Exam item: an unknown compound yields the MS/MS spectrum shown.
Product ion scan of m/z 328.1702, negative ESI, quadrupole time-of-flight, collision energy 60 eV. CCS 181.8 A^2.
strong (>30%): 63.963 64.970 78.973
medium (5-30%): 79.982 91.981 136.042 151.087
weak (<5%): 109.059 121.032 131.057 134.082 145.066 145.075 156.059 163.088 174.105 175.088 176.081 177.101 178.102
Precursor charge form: [M-H]-
State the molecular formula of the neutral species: C15H27N3O3S
Give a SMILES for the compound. c1(C2OCCC2CNS(=O)(=O)CC(C)C)c(C)nn(C)c1C
Name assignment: 2-methyl-N-{[(2S,3R)-2-(1,3,5-trimethyl-1H-pyrazol-4-yl)oxolan-3-yl]methyl}propane-1-sulfonamide
